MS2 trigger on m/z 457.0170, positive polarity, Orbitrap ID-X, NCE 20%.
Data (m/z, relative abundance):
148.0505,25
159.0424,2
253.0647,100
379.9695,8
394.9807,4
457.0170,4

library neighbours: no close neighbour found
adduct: [M+H]+
neutral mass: 456.0095
formula: C16H14FIN4O3
class: Organoheterocyclic compounds > Imidazopyridines
smiles: c1cc(I)cc(F)c1Nc1c(C(=O)NOCCO)ccc2cncn12
